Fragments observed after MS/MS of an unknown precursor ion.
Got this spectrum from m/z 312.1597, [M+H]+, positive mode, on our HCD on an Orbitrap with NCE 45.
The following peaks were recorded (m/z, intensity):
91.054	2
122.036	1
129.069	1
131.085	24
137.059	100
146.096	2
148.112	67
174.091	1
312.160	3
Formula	C19H21NO3
Groups	amide; phenol; methoxy; benzene ring; pyrrolidine
Smiles	COc1cc(CC(=O)N2CCC(c3ccccc3)C2)ccc1O
